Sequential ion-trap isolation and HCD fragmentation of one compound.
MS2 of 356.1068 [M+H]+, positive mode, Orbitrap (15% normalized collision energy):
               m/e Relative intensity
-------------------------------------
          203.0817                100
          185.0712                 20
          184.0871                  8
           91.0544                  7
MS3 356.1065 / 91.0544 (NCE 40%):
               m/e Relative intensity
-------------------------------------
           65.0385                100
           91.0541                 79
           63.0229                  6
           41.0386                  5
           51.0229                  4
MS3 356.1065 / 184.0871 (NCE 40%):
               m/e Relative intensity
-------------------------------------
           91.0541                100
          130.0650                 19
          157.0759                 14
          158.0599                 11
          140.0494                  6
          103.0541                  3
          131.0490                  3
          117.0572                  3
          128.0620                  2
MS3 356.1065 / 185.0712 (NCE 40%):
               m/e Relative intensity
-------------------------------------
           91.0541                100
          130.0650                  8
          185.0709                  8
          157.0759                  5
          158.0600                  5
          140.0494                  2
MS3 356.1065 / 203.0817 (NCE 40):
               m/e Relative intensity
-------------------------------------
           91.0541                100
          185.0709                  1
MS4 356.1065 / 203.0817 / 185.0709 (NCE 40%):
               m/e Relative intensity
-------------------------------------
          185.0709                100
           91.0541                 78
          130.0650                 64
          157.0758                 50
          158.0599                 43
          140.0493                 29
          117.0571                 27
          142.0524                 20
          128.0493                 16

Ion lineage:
C18H18N3O3S+, minus C11H11N3O3S gives C7H7+
C18H18N3O3S+, minus C7H8O3S gives C11H10N3+
C18H18N3O3S+, minus C7H9NO2S gives C11H9N2O+
Formula: C18H17N3O3S
Smiles: O=C(NS(=O)(=O)c1ccc(C)cc1)c1ccn(Cc2ccccc2)n1
